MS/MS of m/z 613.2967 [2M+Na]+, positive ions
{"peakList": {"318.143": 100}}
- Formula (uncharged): C14H21N3O4
- Formula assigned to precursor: C28H42N6NaO8+
- Fragment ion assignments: 318.143 C14H21N3NaO4+
- MS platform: Bruker timsTOF Pro 2
- Which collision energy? 20 eV
- Collision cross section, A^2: 239.1
